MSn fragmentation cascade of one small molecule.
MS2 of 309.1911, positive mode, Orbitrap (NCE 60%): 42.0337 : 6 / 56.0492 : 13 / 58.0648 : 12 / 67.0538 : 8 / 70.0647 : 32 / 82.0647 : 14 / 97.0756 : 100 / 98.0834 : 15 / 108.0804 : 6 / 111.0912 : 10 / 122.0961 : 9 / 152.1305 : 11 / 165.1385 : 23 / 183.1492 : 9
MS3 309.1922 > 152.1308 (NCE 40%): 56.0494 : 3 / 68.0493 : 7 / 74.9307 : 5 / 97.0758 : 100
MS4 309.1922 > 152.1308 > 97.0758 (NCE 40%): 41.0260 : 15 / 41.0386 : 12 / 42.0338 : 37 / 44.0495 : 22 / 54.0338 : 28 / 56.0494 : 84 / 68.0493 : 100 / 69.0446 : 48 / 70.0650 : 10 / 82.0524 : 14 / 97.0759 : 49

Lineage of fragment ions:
C15H25N4O3+ -(C6H9N2O3)-> C9H16N2+ -(C4H7)-> C5H9N2+
1. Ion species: [M+H]+
2. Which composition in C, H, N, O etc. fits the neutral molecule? C15H24N4O3
3. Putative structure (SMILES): Cc1cc(NC(=O)CN2CCN(CC(O)C3CC3)CC2)no1
